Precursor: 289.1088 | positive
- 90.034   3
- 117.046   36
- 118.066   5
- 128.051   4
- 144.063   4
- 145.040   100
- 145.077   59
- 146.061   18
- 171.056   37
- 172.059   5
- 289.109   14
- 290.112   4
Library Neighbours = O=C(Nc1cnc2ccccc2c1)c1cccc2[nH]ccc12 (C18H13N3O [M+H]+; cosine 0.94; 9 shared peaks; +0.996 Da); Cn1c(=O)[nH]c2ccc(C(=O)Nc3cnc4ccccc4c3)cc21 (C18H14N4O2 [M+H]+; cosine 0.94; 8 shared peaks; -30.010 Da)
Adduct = [M+H]+
Neutral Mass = 288.1011
Candidate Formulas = C17H12N4O (+1.4 ppm), C7H21N4O4PS (-2.0 ppm), C7H18F2N6S2 (+4.4 ppm); 37 CHNOPSFCl formulas within 10 ppm
Formula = C17H12N4O
Smiles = O=C(Nc1cnc2ccccc2c1)c1ccc2[nH]cnc2c1
Instrument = Bruker timsTOF Pro 2
Collision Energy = 40 eV
Ccs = 171.4
